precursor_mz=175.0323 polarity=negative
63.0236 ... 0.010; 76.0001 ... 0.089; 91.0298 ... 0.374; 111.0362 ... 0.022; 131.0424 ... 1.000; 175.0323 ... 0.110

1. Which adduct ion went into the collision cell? [M-H]-
2. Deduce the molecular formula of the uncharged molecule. C6H6F2N2O2
3. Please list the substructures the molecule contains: carboxylic acid; pyrazole
4. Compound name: 3-(DIFLUOROMETHYL)-1-METHYL-1H-PYRAZOLE-4-CARBOXYLIC ACID
5. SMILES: Cn1cc(C(=O)O)c(C(F)F)n1
6. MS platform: Orbitrap ID-X
7. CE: 20% (normalized)
